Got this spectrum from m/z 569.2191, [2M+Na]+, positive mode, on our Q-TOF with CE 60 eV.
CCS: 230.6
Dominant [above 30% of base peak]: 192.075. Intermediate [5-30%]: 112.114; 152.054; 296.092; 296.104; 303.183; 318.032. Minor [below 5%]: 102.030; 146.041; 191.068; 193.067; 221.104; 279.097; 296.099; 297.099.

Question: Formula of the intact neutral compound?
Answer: C11H19N3O3S
Question: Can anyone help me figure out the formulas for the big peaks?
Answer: 296.104 C11H19N3NaO3S+
Question: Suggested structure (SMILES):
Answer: CCn1cc(S(=O)(=O)NC2CC(C)(O)C2)nc1C
